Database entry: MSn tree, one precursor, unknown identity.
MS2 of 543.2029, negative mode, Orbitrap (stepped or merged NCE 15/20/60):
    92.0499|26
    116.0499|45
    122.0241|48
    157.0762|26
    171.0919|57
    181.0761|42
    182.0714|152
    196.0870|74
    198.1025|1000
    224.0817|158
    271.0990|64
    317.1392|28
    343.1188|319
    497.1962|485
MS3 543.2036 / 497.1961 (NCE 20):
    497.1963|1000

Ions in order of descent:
C33H27N4O4-, minus CH2O2 gives C32H25N4O2-
By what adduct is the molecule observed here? [M+HCOO]-
Molecular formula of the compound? C32H26N4O2
Proposed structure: Cc1nc2c([nH]1)CCN(C(=O)c1ccc(NC(=O)c3ccccc3-c3ccccc3)cc1)c1ccccc1-2
What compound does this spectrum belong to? Conivaptan
